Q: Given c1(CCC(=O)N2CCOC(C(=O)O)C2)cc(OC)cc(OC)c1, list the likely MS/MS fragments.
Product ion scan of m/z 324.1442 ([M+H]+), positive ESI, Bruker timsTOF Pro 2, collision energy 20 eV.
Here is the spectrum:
m/z|интенсивность|отнесение
193.087|100|C11H13O3+
132.067|17|C5H10NO3+
324.145|14|C16H22NO6+
165.092|13|C10H13O2+
151.076|11|C9H11O2+
